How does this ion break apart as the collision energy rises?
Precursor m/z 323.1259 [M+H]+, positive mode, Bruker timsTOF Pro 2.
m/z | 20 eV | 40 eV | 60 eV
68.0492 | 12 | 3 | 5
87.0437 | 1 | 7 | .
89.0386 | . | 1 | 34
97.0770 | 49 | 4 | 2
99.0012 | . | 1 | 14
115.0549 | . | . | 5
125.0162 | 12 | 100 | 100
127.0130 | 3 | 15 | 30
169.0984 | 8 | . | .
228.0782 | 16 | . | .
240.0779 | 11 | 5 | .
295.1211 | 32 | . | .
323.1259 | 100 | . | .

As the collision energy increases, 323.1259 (C15H20ClN4O2+) gives way to 125.0162 (C7H6Cl+) as the dominant ion.
Base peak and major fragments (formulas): 240.0779 C12H15ClNO2+, 228.0782 C11H15ClNO2+, 125.0162 C7H6Cl+, 89.0386 C7H5+, 68.0492 C4H6N+
Composition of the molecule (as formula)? C15H19ClN4O2
Structure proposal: Cn1cc(CN(CCCC(=O)O)Cc2cccc(Cl)c2)nn1
Any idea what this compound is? 4-{[(3-chlorophenyl)methyl][(1-methyl-1H-1,2,3-triazol-4-yl)methyl]amino}butanoic acid
